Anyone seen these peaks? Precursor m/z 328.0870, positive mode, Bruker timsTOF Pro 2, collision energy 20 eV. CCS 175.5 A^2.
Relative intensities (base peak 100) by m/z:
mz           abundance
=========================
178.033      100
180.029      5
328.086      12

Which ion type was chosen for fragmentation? [M+H]+. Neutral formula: C15H13N5O2S. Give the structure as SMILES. Cc1oc(-c2ccsc2)nc1Cn1cnc2c(cnn2C)c1=O.
